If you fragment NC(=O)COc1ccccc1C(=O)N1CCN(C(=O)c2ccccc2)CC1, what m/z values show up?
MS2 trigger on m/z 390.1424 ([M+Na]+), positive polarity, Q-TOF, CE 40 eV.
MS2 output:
91.0552 | 36; 182.0577 | 105; 198.0542 | 377; 199.0639 | 41; 200.0326 | 351; 200.0629 | 31; 211.0810 | 56; 211.0876 | 56; 212.0873 | 47; 331.1009 | 84; 332.0988 | 28; 332.1099 | 31; 390.1425 | 1000
